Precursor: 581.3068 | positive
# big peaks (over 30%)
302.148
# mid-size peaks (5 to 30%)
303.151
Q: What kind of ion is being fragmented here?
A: [2M+Na]+
Q: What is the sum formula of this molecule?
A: C14H21N3O3
Q: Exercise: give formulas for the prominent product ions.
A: 302.148 C14H21N3NaO3+
Q: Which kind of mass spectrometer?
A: Bruker timsTOF Pro 2
Q: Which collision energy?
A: 20/40/60 eV combined
Q: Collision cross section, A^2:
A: 233.0
